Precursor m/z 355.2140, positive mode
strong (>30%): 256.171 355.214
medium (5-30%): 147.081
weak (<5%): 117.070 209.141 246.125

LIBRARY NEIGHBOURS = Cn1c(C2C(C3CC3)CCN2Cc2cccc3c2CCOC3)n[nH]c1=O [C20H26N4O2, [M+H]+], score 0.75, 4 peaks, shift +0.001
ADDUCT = [M+H]+
FORMULA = C20H26N4O2
FRAGMENTS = 256.171 C17H22NO+, 147.081 C10H11O+, 117.070 C9H9+
GROUPS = tertiary amine, benzene ring, pyrrolidine
SMILES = Cn1c(C2C(C3CC3)CCN2Cc2ccc3c(c2)COCC3)n[nH]c1=O
INSTRUMENT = Bruker timsTOF Pro 2
COLLISION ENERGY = 20 eV
CCS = 185.2
